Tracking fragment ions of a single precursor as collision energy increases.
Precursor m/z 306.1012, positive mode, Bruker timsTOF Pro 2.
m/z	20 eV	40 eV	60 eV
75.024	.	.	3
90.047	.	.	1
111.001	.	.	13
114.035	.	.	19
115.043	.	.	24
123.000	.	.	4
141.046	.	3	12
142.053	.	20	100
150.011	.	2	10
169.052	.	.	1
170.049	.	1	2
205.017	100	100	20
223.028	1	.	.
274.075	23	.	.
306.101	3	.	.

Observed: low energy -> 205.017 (C10H6ClN2O+) base peak; high energy -> 142.053 (C9H6N2+) base peak.
Question: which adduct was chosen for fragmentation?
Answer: [M+H]+
Question: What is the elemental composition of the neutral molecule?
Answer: C15H16ClN3O2
Question: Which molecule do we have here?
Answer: 1-(4-chlorophenyl)-N-[1-(methoxymethyl)cyclopropyl]-1H-pyrazole-3-carboxamide
Question: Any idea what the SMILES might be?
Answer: COCC1(NC(=O)c2ccn(-c3ccc(Cl)cc3)n2)CC1
